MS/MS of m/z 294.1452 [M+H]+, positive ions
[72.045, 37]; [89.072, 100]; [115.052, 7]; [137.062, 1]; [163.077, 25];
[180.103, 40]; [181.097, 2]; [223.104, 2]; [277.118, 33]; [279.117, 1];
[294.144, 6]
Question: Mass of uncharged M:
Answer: 293.1376
Question: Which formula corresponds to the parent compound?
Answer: C14H19N3O4
Question: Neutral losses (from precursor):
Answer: H3N (ammonia) to 277.118
Question: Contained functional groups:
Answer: amide; methoxy; urea; benzene ring
Question: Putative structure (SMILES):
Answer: O1CC(NC(=O)NCCC(N)=O)Cc2cccc(OC)c21
Question: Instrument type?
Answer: Bruker timsTOF Pro 2
Question: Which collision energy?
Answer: 20 eV
Question: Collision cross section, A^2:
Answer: 169.8
